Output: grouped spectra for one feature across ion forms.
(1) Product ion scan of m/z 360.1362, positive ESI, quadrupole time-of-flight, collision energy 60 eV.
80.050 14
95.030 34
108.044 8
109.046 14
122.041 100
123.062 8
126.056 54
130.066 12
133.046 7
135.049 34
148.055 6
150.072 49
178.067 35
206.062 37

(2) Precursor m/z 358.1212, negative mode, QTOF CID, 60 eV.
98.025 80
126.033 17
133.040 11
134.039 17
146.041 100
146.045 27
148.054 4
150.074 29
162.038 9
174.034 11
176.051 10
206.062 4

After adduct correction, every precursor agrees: 359.1289 from 360.1362 as [M+H]+, 359.1285 from 358.1212 as [M-H]-.
Q: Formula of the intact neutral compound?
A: C18H18FN3O4
Q: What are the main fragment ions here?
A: from the [M+H]+ precursor, 206.062 C11H9FNO2+, 178.067 C10H9FNO+, 150.072 C9H9FN+, 135.049 C8H6FN+, 122.041 C7H5FN+
Q: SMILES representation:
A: O=C(C1CCN(c2ccc(F)cc2)C1=O)N1CC(c2cc(CO)on2)C1
